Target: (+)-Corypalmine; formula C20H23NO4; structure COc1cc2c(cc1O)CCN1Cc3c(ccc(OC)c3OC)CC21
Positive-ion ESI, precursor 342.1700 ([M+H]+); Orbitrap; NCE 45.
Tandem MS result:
m/z: 119.049,150.067,151.075,163.063,165.091,176.071,178.086
abundance: 0.02,0.02,0.11,0.04,0.04,0.03,1.00
ann: C8H7O+,C9H10O2+,C9H11O2+,C9H9NO2+,C10H13O2+,C10H10NO2+,C10H12NO2+
